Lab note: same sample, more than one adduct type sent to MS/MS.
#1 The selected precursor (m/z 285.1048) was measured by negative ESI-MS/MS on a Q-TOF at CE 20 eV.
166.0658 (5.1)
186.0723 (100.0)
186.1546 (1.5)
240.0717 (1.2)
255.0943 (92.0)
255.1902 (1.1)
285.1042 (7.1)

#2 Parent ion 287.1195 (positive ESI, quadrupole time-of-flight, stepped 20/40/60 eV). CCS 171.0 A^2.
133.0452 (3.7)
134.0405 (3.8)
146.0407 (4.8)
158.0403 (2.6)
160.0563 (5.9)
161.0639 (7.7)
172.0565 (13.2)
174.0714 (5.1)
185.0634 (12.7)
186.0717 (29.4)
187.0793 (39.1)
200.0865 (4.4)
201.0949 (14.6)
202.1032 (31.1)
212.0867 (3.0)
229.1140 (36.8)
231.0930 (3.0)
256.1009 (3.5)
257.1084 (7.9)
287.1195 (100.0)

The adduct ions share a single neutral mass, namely 286.1121 from 285.1048 as [M-H]-, 286.1122 from 287.1195 as [M+H]+.
1. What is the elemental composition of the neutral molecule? C16H15FN2O2
2. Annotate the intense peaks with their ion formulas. from the [M+H]+ precursor, 229.1140 C14H14FN2+; 187.0793 C12H10FN+; 186.0717 C12H9FN+; 185.0634 C12H8FN+; 172.0565 C11H7FN+
3. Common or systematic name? 2-cyclopropyl-6-fluoro-N-(oxetan-3-yl)quinoline-4-carboxamide
4. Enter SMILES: C1OCC1NC(=O)c1cc(C2CC2)nc2ccc(F)cc12
